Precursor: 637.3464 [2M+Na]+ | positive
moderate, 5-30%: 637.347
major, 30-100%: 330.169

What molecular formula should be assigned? C17H25NO4. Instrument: Bruker timsTOF Pro 2. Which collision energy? 20/40/60 eV combined. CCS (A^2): 250.5.
